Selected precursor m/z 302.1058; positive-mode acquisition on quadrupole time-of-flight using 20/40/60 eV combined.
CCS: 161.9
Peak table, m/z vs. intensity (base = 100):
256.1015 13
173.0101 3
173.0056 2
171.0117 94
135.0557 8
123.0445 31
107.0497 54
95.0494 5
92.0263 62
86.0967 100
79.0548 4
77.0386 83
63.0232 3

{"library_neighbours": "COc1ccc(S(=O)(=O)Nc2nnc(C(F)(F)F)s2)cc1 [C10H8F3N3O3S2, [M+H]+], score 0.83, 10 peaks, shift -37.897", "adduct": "[M+H]+", "formula": "C13H19NO5S", "precursor_ion": "C13H20NO5S+", "fragments": "256.1015 C12H18NO3S+, 171.0117 C7H7O3S+, 107.0497 C7H7O+, 95.0494 C6H7O+, 92.0263 C6H4O+, 86.0967 C5H12N+, 79.0548 C6H7+, 77.0386 C6H5+", "neutral_losses": "CH2O2 (formic acid (or H2O + CO)) to 256.1015", "rdbe": "5", "smiles": "C(C(=O)O)N(CC(C)C)S(=O)(=O)c1ccc(OC)cc1", "name": "2-[N-(2-methylpropyl)-4-methoxybenzenesulfonamido]acetic acid"}
